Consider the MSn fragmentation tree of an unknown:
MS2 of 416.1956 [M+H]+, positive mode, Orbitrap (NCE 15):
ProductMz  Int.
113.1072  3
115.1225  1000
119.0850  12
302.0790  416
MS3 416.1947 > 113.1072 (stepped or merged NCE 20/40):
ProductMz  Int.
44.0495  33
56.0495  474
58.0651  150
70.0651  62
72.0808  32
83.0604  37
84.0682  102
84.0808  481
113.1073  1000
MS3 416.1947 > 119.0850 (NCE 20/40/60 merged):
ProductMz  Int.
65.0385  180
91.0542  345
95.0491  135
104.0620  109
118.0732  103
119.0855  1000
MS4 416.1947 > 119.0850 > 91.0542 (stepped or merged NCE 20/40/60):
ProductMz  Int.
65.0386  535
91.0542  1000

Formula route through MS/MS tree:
C23H25F3N3O+ -(C17H12F3NO)-> C6H13N2+
Question: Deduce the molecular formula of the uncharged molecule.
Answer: C23H24F3N3O
Question: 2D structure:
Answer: CCN1CCN(C(c2ccc(C(F)(F)F)cc2)c2ccc3cccnc3c2O)CC1
